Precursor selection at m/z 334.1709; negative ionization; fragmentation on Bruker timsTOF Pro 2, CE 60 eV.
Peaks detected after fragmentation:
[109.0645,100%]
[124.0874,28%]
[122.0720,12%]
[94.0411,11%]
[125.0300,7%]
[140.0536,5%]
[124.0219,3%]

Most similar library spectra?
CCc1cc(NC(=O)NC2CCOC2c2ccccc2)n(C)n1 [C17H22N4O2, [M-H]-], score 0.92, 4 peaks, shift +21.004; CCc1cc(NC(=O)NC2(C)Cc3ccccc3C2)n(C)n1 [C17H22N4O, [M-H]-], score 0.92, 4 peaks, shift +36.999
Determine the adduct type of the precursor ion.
[M-H]-
Top-ranked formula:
C16H25N5OS
SMILES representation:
CCc1cc(NC(=O)NC(C)c2nc(C(C)(C)C)cs2)n(C)n1
